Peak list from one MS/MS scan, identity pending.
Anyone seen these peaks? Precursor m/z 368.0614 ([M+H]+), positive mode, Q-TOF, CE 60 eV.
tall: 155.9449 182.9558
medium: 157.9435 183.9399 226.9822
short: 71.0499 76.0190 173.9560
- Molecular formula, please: C15H18BrN3O3
- Structure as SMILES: C(=O)(c1ccc(Br)cn1)N1CCN(C(=O)C2CCCO2)CC1
- Annotated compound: 1-(5-bromopyridine-2-carbonyl)-4-(oxolane-2-carbonyl)piperazine
